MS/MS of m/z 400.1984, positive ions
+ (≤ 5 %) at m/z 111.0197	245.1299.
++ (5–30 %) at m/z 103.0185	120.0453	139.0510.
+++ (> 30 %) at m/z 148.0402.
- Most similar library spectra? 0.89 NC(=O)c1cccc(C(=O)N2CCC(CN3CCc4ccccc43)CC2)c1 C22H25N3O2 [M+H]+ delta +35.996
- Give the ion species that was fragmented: [M+H]+
- Candidate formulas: C20H25N5O4 (+1.2 ppm), C19H30ClN3O4 (-3.4 ppm), C12H27ClF5N7 (-6.4 ppm); 77 CHNOPSFCl formulas within 10 ppm
- Which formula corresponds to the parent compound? C20H25N5O4
- Assign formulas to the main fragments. 245.1299 C14H17N2O2+; 148.0402 C8H6NO2+; 139.0510 C6H7N2O2+; 120.0453 C7H6NO+; 103.0185 C7H3O+
- Seeing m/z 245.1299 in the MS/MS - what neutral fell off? C6H9N3O2
- Identify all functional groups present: amide; benzene ring; piperidine; pyrazole
- Proposed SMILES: CCOc1cc(C(=O)NC2CCN(C(=O)c3ccc(C(N)=O)cc3)CC2C)n[nH]1
- Which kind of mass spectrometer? Bruker timsTOF Pro 2
- Collision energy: 40 eV
- Collision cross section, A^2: 199.9
